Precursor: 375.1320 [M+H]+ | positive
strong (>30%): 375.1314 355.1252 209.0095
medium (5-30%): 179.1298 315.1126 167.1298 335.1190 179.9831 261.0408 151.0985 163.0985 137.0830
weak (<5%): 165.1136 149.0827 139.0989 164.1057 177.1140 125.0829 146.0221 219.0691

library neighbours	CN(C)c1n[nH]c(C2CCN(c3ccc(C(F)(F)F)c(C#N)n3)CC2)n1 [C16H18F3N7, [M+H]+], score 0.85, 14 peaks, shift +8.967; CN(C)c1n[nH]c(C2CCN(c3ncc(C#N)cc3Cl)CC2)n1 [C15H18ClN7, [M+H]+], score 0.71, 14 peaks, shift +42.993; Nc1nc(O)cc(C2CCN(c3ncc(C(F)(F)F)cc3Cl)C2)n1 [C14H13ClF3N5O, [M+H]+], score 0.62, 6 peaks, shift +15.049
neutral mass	374.1234
candidate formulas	C12H24FN2O8P (-1.9 ppm), C15H18ClF3N6 (+3.7 ppm), C12H22ClF3N6S (-5.4 ppm); 118 CHNOPSFCl formulas within 10 ppm
formula	C15H18ClF3N6
smiles	CN(C)c1n[nH]c(C2CCN(c3ncc(C(F)(F)F)cc3Cl)CC2)n1
instrument	Bruker timsTOF Pro 2
collision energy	stepped 20/40/60 eV
